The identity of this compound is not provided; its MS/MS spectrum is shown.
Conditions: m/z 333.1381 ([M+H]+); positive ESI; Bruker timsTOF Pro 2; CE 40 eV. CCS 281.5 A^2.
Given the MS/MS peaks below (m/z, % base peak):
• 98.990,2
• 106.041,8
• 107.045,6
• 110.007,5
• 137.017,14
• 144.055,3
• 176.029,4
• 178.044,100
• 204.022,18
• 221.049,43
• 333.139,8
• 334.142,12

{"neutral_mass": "332.1307", "precursor_ion": "C16H21N4O2S+", "fragments": "221.049 C9H9N4OS+; 204.022 C9H6N3OS+; 178.044 C8H8N3S+; 137.017 C6H5N2S+; 110.007 C5H4NS+", "formula": "C16H20N4O2S", "rdbe": "9", "groups": "amide, alcohol, thiazole, pyrimidine", "smiles": "N(C(=O)c1sc(-c2ncccn2)nc1C)C1CCC(CO)CC1"}
